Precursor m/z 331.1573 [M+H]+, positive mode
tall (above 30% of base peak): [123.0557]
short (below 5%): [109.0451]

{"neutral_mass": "330.1492", "formula": "C17H19FN4O2", "fragments": "123.0557 C6H7N2O+, 109.0451 C7H6F+", "diagnostic_ions": "109.0451 = fluorobenzyl", "smiles": "Cc1c(C(=O)NC2CCN(Cc3ccc(F)cc3)C2=O)cnn1C", "instrument": "Bruker timsTOF Pro 2", "collision_energy": "40 eV", "ccs": "180.4"}
